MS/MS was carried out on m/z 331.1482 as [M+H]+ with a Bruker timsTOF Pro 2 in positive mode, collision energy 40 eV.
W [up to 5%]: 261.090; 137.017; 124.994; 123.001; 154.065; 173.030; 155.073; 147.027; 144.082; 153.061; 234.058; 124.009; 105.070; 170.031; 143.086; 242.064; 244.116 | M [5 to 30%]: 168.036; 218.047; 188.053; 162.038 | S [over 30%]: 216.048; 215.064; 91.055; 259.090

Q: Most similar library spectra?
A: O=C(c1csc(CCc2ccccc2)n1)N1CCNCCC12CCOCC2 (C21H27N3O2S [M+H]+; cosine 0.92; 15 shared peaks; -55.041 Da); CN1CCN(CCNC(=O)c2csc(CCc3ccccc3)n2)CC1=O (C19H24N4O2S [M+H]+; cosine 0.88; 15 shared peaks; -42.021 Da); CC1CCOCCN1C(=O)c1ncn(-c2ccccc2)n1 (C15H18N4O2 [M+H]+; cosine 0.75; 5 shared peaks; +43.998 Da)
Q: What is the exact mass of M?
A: 330.1402
Q: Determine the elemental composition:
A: C18H22N2O2S
Q: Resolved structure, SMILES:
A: CC1(C)COCCN1C(=O)c1csc(CCc2ccccc2)n1
